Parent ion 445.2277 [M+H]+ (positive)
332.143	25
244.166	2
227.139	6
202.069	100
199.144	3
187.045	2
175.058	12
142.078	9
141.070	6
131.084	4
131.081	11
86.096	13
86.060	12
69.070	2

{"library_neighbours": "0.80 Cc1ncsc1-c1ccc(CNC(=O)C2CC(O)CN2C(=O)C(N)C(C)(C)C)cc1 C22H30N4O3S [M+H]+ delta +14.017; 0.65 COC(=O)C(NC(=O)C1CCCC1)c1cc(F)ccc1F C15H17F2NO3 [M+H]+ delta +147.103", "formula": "C23H32N4O3S", "smiles": "Cc1ncsc1-c1ccc(C(C)NC(=O)C2CC(O)CN2C(=O)C(N)C(C)(C)C)cc1", "name": "E3 ligase Ligand 1A", "instrument": "Orbitrap ID-X", "collision_energy": "NCE 20/30/60 merged"}
